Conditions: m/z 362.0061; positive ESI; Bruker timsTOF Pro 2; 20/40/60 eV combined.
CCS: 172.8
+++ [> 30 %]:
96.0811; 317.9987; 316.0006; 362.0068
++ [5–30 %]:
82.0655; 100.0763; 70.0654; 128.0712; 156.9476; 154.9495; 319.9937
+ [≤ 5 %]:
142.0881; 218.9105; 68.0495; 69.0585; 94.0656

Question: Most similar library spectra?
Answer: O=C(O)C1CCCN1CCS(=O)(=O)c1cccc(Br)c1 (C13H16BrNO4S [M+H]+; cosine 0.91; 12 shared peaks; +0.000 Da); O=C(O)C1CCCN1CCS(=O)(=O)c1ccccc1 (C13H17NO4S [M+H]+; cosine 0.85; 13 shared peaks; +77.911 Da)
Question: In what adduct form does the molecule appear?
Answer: [M+H]+
Question: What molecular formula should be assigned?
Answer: C13H16BrNO4S
Question: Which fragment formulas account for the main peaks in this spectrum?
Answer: 316.0006 C12H15BrNO2S+, 96.0811 C6H10N+, 82.0655 C5H8N+
Question: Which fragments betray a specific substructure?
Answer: 70.0654 = pyrrolinium (proline/pyrrolidine immonium)
Question: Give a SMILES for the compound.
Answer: O=C(O)C1CCCN1CCS(=O)(=O)c1ccc(Br)cc1
Question: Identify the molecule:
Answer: 1-[2-(4-bromobenzenesulfonyl)ethyl]pyrrolidine-2-carboxylic acid
